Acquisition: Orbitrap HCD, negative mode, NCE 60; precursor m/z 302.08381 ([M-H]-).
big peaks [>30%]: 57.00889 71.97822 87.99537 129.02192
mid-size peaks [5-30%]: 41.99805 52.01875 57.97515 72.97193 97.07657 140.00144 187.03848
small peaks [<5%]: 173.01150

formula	C11H18ClN5OS
smiles	C(C)CCNC(=S)NNC(=O)c1c(Cl)c(C)nn1C
name	N-butyl-2-[(4-chloro-1,3-dimethyl-1H-pyrazol-5-yl)carbonyl]hydrazinecarbothioamide
